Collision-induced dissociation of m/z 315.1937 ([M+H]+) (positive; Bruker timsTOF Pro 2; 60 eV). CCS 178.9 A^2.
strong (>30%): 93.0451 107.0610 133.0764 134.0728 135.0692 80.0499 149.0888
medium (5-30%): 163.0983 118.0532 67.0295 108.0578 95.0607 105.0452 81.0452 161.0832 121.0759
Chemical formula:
C16H22N6O
SMILES:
c1(NC2CC2)cc(N2CCOC(C)(c3cnn(C)c3)C2)ncn1
